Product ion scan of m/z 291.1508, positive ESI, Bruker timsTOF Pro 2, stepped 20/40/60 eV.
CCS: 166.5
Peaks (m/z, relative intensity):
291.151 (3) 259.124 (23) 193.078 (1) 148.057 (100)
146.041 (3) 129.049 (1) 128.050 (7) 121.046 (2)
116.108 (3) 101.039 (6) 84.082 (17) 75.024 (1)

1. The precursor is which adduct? [M+H]+
2. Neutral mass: 290.1431
3. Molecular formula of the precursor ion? C16H20FN2O2+
4. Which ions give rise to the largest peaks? 259.124 C15H16FN2O+, 148.057 C9H7FN+, 84.082 C5H10N+
5. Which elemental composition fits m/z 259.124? C15H16FN2O+
6. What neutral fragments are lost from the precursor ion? CH4O (methanol) to 259.124
7. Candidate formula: C16H19FN2O2
8. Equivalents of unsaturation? 8
9. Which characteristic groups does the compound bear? amide; methoxy; benzene ring; indole; aryl fluoride
10. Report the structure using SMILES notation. COCC1CCC1NC(=O)Cc1c[nH]c2cc(F)ccc12
